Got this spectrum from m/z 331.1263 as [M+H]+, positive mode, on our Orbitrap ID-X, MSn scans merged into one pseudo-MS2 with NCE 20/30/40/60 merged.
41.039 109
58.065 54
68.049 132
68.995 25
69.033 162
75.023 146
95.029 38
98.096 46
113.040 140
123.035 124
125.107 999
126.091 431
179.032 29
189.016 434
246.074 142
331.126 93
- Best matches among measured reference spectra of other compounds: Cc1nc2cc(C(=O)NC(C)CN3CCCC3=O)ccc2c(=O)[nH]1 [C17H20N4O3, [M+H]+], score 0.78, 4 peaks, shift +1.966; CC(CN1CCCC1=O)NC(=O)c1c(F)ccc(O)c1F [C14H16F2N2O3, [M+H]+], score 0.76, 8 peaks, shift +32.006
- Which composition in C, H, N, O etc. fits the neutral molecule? C15H17F3N2O3
- Assign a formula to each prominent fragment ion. 189.016 C8H4F3O2+; 126.091 C7H12NO+; 125.107 C7H13N2+; 75.023 C6H3+; 69.033 C4H5O+
- List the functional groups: amide; lactam; benzene ring; trifluoromethyl
- Give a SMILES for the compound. CC(CN1CCCC1=O)NC(=O)c1ccc(OC(F)(F)F)cc1
